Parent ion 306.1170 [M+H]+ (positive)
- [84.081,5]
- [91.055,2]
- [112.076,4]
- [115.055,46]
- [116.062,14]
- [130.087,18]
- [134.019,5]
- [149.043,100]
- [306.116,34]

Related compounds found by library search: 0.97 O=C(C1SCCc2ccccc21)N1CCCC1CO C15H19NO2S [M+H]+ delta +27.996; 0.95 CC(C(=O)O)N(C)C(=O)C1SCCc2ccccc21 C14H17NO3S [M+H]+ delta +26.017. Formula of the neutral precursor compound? C16H19NO3S. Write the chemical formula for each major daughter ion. 149.043 C9H9S+, 130.087 C6H12NO2+, 115.055 C9H7+. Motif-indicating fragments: 91.055 = benzyl/tropylium. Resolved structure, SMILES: CC1(C(=O)O)CCN(C(=O)C2SCCc3ccccc32)C1. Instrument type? Bruker timsTOF Pro 2. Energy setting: stepped 20/40/60 eV. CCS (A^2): 167.0.
